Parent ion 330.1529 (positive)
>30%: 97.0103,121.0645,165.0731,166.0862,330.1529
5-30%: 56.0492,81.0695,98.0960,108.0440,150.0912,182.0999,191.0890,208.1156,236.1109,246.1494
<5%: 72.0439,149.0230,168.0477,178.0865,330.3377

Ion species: [M+H]+. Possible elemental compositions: C13H29Cl2N3S (-0.9 ppm), C13H22F3NO5 (+1.9 ppm), C19H23NO2S (+2.0 ppm); 19 CHNOPSFCl formulas within 5 ppm. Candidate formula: C19H23NO2S. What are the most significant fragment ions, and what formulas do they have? 166.0862 C9H12NO2+, 165.0731 C10H13S+, 150.0912 C9H12NO+, 121.0645 C8H9O+, 97.0103 C5H5S+. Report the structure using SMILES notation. CC(Oc1ccccc1)C(=O)NCC1(c2ccsc2)CCCC1. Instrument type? Orbitrap ID-X. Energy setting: 20% (normalized).
